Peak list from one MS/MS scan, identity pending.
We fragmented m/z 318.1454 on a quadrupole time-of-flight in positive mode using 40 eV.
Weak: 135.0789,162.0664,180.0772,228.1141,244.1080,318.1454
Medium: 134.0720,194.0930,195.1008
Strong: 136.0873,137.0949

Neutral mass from [M+H]+: 318.1454 - 1.0073 = 317.1381 Da.
41 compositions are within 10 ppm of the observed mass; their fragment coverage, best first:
C9H19N9O2S -0.4 ppm, 100%
C16H19N3O4 +1.8 ppm, 100%
C14H24NO5P -3.4 ppm, 100%
Fragment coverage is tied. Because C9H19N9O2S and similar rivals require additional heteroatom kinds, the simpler C16H19N3O4 is chosen (+1.8 ppm; RDBE 9).
Observed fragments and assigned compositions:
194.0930 C9H12N3O2+, loss of C7H8O2
136.0873 C7H10N3+, loss of C9H10O4
134.0720 C7H8N3+, loss of C9H12O4
Proposed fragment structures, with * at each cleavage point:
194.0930 *Cc1nnc2n1CC(C(=O)OC)CC2
136.0873 *Cc1nnc2n1CC(*)CC2
134.0720 *Cc1nnc2n1CC(*)CC2
These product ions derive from COC(=O)C1CCc2nnc(COc3ccc(OC)cc3)n2C1, molecular formula C16H19N3O4.
